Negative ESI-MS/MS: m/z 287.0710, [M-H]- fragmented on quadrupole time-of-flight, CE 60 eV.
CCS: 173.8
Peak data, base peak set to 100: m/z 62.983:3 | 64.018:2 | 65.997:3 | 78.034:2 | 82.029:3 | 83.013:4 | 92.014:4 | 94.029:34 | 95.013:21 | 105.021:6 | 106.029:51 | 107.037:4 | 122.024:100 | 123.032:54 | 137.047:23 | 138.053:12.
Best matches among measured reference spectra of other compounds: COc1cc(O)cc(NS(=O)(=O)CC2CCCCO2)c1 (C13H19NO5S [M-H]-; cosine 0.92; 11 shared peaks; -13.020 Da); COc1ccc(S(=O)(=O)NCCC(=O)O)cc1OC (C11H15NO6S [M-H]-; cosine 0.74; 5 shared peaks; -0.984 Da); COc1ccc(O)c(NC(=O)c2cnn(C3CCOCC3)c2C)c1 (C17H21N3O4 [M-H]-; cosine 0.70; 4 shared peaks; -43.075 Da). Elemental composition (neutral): C11H16N2O5S. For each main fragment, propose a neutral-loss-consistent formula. 122.024 C6H4NO2-, 106.029 C6H4NO-, 94.029 C5H4NO-. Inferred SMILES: COc1cc(O)cc(NS(=O)(=O)N2CCOCC2)c1.
